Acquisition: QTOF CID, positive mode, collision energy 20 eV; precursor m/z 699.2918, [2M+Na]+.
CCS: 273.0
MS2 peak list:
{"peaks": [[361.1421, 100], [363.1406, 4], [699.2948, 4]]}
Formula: C16H23ClN4O2
